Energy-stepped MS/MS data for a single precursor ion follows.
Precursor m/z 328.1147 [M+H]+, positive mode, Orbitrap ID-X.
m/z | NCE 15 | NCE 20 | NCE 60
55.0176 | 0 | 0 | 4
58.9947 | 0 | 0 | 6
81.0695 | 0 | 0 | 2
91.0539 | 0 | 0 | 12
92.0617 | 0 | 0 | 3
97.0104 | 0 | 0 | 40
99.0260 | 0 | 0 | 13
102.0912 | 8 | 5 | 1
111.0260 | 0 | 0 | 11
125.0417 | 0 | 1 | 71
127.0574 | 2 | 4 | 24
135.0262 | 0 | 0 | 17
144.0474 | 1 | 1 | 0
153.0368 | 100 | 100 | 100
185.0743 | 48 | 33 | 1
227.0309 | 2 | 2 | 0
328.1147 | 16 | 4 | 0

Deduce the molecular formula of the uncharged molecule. C14H21N3O2S2
Deduced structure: CCc1c(C(=O)NNC(=S)NCC2CCCO2)csc1C
